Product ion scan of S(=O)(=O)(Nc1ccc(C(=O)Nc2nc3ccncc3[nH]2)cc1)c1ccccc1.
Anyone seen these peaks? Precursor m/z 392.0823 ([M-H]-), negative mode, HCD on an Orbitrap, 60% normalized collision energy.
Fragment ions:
[91.0423, 6] [92.0501, 9] [132.0437, 14] [133.0515, 100] [155.0040, 2] [159.0307, 12] [166.0656, 2] [168.0813, 22] [232.0433, 19] [257.0387, 4]
